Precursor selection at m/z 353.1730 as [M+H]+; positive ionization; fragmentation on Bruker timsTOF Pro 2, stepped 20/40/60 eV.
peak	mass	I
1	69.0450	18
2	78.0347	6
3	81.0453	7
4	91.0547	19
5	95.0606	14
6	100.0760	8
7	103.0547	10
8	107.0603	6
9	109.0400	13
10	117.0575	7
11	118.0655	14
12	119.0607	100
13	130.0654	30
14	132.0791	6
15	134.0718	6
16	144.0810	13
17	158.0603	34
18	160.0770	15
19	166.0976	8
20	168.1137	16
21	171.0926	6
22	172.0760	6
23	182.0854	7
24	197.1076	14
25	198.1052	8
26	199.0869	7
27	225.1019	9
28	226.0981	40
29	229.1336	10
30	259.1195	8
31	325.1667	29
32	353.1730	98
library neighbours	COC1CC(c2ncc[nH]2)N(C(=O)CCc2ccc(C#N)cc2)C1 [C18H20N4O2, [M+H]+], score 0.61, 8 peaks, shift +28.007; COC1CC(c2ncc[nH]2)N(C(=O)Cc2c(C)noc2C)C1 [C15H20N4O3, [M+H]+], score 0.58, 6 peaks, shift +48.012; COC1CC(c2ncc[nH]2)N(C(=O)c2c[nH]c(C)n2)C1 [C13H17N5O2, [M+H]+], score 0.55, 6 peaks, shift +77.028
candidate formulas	C18H20N6O2 (+2.7 ppm), C12H22F2N6O4 (-3.8 ppm), C14H25F5O4 (-4.5 ppm), C13H21ClN10 (+5.1 ppm), C15H24N6O2S (-6.9 ppm); 56 CHNOPSFCl formulas within 10 ppm
formula	C18H20N6O2
fragments	259.1195 C13H15N4O2+; 226.0981 C13H12N3O+; 168.1137 C8H14N3O+; 119.0607 C7H7N2+; 100.0760 C5H10NO+; 95.0606 C5H7N2+; 91.0547 C7H7+; 69.0450 C3H5N2+
smiles	COC1CC(c2ncc[nH]2)N(C(=O)c2cn(-c3cccc(C)c3)nn2)C1
